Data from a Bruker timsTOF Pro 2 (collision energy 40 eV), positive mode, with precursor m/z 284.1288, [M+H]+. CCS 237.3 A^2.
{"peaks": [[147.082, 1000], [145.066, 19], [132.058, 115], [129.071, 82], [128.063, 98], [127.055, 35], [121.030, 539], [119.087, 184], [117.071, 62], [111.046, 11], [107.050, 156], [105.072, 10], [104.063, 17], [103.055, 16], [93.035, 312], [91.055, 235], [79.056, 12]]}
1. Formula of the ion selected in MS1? C17H18NO3+
2. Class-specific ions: 107.050 = hydroxybenzyl; 91.055 = benzyl/tropylium
3. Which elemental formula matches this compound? C17H17NO3
4. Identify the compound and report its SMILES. O=C(NCCc1ccc2c(c1)CCO2)c1cccc(O)c1
